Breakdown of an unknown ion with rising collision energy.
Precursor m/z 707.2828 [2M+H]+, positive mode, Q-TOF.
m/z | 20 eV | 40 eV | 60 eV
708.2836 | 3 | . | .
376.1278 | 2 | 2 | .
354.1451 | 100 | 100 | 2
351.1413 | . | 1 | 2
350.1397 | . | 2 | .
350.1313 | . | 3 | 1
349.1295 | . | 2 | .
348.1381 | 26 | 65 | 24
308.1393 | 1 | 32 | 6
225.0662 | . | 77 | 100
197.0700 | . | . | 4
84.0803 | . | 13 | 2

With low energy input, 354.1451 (C19H20N3O4+) is the prominent product ion; with high energy input, 225.0662 (C13H9N2O2+) is.
1. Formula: C19H19N3O4
2. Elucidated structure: O=C(Nc1cccc(C(=O)N2CCCCC2C(=O)O)c1)c1cccnc1
